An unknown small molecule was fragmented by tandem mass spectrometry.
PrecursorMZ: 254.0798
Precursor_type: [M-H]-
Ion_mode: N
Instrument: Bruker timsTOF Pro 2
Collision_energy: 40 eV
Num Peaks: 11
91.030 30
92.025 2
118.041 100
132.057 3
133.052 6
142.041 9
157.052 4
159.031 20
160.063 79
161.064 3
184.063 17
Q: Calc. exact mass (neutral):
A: 255.0869
Q: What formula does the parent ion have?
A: C11H8N7O-
Q: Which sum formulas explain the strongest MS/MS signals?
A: 160.063 C7H6N5-, 157.052 C8H5N4-, 91.030 C5H3N2-
Q: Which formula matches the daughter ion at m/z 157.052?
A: C8H5N4-
Q: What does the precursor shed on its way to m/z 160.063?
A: C4H2N2O
Q: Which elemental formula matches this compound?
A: C11H9N7O
Q: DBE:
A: 11
Q: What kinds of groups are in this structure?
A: amide; pyridine; pyrazole
Q: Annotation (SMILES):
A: O=C(Nc1ccc(-n2cncn2)cn1)c1cc[nH]n1
